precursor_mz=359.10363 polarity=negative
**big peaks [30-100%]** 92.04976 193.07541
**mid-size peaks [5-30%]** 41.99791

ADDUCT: [M-H]-
FORMULA: C21H16N2O4
RDBE: 15
SMILES: O=C(Nc1ccccc1)c1ccccc1NC(=O)c1ccccc1C(=O)O
NAME: 2-{[2-(anilinocarbonyl)anilino]carbonyl}benzoic acid
INSTRUMENT: Orbitrap ID-X
COLLISION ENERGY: NCE 60%
